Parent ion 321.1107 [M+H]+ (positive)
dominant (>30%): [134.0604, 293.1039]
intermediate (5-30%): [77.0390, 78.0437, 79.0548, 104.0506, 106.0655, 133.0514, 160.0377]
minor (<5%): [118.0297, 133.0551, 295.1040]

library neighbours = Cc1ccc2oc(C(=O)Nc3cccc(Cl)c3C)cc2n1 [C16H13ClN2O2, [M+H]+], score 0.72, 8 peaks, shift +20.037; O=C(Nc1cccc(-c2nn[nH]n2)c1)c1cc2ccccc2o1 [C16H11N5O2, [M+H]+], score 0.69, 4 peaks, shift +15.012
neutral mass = 320.1022
formula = C16H12N6O2
smiles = Cc1ccc2oc(C(=O)Nc3ccc(-n4cnnn4)cc3)cc2n1
instrument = Bruker timsTOF Pro 2
collision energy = stepped 20/40/60 eV
ccs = 187.1
